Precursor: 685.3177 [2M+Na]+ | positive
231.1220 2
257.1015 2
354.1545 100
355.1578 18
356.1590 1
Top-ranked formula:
C16H21N5O3
Present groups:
urea, piperidine, furan
Report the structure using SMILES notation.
Cn1ccnc(N2CCCC(NC(=O)NCc3ccoc3)C2)c1=O
Instrument:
Bruker timsTOF Pro 2
CE:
20/40/60 eV combined
Collision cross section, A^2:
251.5
